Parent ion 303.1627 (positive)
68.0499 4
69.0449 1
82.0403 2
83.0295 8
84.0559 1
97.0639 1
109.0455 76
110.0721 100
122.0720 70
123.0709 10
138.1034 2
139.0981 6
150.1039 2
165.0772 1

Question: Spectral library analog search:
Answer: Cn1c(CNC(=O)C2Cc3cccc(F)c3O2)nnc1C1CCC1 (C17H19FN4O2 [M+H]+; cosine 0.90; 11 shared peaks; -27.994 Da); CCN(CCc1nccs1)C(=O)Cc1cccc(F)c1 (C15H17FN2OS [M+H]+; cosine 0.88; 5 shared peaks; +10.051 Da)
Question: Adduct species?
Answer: [M+H]+
Question: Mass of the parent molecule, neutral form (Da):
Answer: 302.1543
Question: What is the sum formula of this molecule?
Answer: C16H19FN4O
Question: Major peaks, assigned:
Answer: 139.0981 C6H11N4+, 109.0455 C7H6F+
Question: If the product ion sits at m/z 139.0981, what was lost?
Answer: C10H9FO
Question: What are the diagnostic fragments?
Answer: 109.0455 = fluorobenzyl
Question: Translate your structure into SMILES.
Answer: Cn1c(CNC(=O)Cc2cccc(F)c2)nnc1C1CCC1
Question: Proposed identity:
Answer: N-[(5-cyclobutyl-4-methyl-4H-1,2,4-triazol-3-yl)methyl]-2-(3-fluorophenyl)acetamide
Question: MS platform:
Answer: Bruker timsTOF Pro 2
Question: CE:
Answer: 60 eV
Question: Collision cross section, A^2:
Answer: 172.0
